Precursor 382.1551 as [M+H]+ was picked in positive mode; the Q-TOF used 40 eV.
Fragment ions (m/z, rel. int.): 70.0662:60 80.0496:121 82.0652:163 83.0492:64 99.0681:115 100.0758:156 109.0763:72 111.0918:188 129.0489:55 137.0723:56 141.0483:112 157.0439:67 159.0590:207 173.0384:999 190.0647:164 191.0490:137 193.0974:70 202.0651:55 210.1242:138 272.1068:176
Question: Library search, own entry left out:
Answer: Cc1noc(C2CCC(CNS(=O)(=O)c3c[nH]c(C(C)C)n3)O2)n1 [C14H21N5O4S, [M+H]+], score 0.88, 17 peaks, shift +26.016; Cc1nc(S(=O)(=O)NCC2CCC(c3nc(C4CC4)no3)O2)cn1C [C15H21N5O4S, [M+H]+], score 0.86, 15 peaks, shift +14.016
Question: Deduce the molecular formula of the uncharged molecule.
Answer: C16H23N5O4S
Question: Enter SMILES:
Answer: CC(C)c1nc(S(=O)(=O)NCC2CCC(c3nc(C4CC4)no3)O2)c[nH]1
